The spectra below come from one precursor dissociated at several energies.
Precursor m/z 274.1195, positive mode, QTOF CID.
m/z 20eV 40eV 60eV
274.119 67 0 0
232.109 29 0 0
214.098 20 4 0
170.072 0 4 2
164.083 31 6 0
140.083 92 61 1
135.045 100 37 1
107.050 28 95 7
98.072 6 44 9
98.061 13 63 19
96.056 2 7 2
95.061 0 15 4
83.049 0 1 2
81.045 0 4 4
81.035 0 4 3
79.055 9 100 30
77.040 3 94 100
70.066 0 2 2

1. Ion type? [M+H]+
2. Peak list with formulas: 232.109 C12H14N3O2+, 214.098 C12H12N3O+, 164.083 C8H10N3O+, 140.083 C6H10N3O+, 107.050 C7H7O+, 98.072 C4H8N3+, 98.061 C5H8NO+, 95.061 C5H7N2+
3. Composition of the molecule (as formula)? C14H15N3O3
4. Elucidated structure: n1oc(C2CC2c2ccco2)nc1C1CC(=O)N(C)C1
